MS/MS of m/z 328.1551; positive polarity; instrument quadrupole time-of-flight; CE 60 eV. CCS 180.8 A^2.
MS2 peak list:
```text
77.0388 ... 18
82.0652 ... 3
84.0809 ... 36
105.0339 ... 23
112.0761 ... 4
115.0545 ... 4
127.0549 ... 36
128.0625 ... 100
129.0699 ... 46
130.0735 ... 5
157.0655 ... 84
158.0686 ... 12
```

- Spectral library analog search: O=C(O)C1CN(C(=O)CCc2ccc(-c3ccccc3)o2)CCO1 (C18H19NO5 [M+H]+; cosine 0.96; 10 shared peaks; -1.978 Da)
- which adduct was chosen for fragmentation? [M+H]+
- Neutral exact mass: 327.1471
- Candidate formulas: C10H23FN5O4P (+2.0 ppm), C19H21NO4 (+2.3 ppm), C17H26FNS2 (-3.8 ppm), C11H25N3O6S (+4.3 ppm), C19H22ClN3 (-7.3 ppm); 38 CHNOPSFCl formulas within 10 ppm
- Composition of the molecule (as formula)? C19H21NO4
- Formula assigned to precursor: C19H22NO4+
- Name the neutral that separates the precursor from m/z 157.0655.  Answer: C8H13NO3
- Can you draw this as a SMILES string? CC1(C(=O)O)CCN(C(=O)CCc2ccc(-c3ccccc3)o2)C1
